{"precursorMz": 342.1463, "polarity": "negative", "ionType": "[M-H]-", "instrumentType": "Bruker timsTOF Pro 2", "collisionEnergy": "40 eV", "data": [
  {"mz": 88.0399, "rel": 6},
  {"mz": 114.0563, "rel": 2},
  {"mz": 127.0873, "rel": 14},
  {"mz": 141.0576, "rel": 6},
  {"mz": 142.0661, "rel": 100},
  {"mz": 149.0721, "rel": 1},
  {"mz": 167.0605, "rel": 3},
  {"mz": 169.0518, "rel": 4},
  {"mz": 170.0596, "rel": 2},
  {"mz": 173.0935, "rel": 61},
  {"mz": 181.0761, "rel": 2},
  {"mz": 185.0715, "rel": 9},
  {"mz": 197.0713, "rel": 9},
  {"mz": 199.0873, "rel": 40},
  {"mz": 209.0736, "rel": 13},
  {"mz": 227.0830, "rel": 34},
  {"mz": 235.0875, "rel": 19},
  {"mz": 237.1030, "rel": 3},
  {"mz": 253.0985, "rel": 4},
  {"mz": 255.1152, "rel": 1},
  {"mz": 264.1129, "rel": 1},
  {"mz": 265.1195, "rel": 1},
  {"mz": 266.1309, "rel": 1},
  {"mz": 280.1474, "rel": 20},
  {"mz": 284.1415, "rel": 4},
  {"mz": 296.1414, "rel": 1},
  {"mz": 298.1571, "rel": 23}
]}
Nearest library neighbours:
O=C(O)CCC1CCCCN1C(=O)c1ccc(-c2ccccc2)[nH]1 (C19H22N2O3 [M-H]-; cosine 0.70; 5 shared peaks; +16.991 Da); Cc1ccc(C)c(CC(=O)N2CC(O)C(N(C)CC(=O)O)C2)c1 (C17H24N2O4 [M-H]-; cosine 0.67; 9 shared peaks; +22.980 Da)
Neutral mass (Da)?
343.1532
Which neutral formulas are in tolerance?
C18H21N3O4 (+1.1 ppm), C16H26FN3S2 (-4.8 ppm), C12H30N3O2PS2 (+5.5 ppm), C10H26ClN7O2S (-6.3 ppm), C14H31ClNO2PS (+9.9 ppm); 51 CHNOPSFCl formulas within 10 ppm
Best-fit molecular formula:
C18H21N3O4
From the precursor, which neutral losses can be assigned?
CO2 (carbon dioxide) to 298.1571
Groups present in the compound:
carboxylic acid, amide, alcohol, tertiary amine, benzene ring, pyrrolidine
Which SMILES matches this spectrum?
CN(CC(=O)O)C1CN(C(=O)c2ccc(-c3ccccc3)[nH]2)CC1O
Q: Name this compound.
2-{[(4R)-4-hydroxy-1-(5-phenyl-1H-pyrrole-2-carbonyl)pyrrolidin-3-yl](methyl)amino}acetic acid
